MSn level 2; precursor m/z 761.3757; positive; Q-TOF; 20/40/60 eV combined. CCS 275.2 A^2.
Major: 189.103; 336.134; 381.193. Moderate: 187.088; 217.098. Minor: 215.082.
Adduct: [2M+H]+
Formula: C21H24N4O3
Smiles: CCCn1c(=O)n(CC(=O)Nc2cccc(C(=O)N(C)C)c2)c2ccccc21
